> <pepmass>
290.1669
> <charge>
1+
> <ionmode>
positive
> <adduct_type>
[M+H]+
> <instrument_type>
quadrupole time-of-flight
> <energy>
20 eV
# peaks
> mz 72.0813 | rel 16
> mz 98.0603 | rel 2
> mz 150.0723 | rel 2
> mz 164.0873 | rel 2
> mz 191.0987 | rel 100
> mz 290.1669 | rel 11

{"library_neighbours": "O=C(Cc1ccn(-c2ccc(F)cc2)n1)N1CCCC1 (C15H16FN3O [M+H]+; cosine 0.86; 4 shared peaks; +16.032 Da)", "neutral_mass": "289.1590", "candidate_formulas": "C13H21F2N3O2 (-1.9 ppm), C16H20FN3O (+2.0 ppm), C16H23N3S (-5.7 ppm), C19H19N3 (+6.0 ppm), C13H24FN3OS (-9.6 ppm); 13 CHNOPSFCl formulas within 10 ppm", "formula": "C16H20FN3O", "diagnostic_ions": "72.0813 = valine immonium", "smiles": "CC(C)C(Nc1ccc(F)cc1C#N)C(=O)N1CCCC1"}
